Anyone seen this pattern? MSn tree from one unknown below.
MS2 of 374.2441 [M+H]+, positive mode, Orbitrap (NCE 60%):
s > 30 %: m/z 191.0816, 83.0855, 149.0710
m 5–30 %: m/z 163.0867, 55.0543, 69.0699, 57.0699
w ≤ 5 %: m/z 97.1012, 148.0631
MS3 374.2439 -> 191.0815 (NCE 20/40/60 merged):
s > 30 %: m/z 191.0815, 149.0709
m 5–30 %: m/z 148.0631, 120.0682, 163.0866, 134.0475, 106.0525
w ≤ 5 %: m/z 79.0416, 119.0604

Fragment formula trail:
C21H32N3O3+ -(C11H21NO)-> C10H11N2O2+
{"formula": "C21H31N3O3", "smiles": "COc1ccc2c(c1)n(CCN)c(=O)n2C(=O)C1CC(C)CCC1C(C)C"}
